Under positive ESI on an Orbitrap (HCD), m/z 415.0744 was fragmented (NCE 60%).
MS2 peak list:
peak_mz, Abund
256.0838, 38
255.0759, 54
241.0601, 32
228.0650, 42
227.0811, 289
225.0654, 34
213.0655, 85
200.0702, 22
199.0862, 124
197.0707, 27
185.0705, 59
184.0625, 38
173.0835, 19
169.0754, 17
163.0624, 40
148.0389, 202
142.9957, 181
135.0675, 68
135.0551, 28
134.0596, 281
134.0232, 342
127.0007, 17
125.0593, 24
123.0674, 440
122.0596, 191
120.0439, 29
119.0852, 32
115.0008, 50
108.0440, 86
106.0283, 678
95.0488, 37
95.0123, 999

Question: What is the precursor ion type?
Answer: [M+H]+
Question: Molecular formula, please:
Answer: C20H15FN2O5S
Question: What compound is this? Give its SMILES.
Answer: COc1ccc(Nc2oc(-c3ccco3)nc2S(=O)(=O)c2ccc(F)cc2)cc1
